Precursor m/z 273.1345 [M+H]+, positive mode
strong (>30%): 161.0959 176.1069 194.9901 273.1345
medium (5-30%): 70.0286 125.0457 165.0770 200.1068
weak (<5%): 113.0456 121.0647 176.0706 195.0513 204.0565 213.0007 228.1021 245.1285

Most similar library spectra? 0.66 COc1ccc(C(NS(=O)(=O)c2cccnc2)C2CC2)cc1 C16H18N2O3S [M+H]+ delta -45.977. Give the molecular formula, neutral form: C14H16N4O2. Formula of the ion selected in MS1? C14H17N4O2+. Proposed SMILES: COc1ccc(C2CCN(C(=O)c3cn[nH]n3)C2)cc1. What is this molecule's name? 4-[3-(4-methoxyphenyl)pyrrolidine-1-carbonyl]-1H-1,2,3-triazole. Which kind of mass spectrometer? Orbitrap ID-X. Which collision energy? NCE 15%.
